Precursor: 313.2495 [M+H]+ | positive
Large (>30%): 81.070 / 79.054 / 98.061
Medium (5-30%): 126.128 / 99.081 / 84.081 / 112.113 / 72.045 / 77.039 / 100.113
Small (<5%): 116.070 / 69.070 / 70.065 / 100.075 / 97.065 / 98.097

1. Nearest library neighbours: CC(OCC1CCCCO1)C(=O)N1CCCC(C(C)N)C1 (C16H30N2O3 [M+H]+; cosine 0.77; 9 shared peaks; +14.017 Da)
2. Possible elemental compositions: C17H32N2O3 (+3.0 ppm), C15H29FN6 (-5.0 ppm), C10H29FN8O2 (+7.9 ppm); 6 CHNOPSFCl formulas within 10 ppm
3. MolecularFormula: C17H32N2O3
4. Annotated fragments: 126.128 C8H16N+; 99.081 C6H11O+; 98.061 C5H8NO+; 81.070 C6H9+; 79.054 C6H7+
5. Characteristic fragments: 84.081 = tetrahydropyridinium (piperidine type)
6. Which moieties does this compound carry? amide; tertiary amine; piperidine
7. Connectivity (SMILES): CC1CCN(CCNC(=O)C(C)OCC2CCCCO2)CC1
8. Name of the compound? N-[2-(4-methylpiperidin-1-yl)ethyl]-2-[(oxan-2-yl)methoxy]propanamide
9. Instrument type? Bruker timsTOF Pro 2
10. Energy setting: 60 eV
11. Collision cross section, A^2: 180.2
